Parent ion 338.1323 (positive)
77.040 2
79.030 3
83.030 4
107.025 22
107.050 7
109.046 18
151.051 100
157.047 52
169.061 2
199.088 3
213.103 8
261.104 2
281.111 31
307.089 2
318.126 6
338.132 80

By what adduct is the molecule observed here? [M+H]+
Give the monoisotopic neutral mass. 337.1238
Possible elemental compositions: C11H20F5N3OS (+0.9 ppm), C16H17F2N3O3 (+3.6 ppm), C12H23ClF3NO4 (-5.2 ppm); 58 CHNOPSFCl formulas within 10 ppm
Formula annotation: C16H17F2N3O3
PRECURSOR_FORMULA: C16H18F2N3O3+
Assigned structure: CN(Cc1cccc(OC(F)F)c1)C(=O)c1cn2c(n1)COCC2
MS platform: Bruker timsTOF Pro 2
Energy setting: 20/40/60 eV combined
